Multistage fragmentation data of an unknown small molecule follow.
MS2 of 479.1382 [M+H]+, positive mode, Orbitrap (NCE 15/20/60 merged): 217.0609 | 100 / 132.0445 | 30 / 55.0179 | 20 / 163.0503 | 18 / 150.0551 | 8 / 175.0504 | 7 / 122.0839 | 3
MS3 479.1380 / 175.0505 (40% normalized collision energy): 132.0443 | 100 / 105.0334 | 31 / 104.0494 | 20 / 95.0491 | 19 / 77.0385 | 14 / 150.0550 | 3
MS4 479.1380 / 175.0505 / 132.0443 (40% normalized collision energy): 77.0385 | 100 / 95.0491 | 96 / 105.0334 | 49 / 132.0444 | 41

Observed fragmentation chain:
C24H23N4O5S+, minus C15H16N2O3S gives C9H7N2O2+, minus CHNO gives C8H6NO+
Formula	C24H22N4O5S
Smiles	Cc1ccc(NC(=O)CCn2c(=O)[nH]c(=O)c3ccccc32)cc1NS(=O)(=O)c1ccccc1
